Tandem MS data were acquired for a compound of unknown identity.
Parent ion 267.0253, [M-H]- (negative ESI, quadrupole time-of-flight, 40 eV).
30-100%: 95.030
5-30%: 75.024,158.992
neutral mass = 268.0318
precursor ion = C11H8FN2O3S-
fragments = 158.992 C6H4FO2S-; 95.030 C6H4F-; 75.024 C6H3-
formula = C11H9FN2O3S
rdbe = 8
groups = phenol, aniline nitrogen, sulfonamide, benzene ring, pyridine, aryl fluoride
smiles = O=S(=O)(Nc1cccnc1O)c1ccccc1F
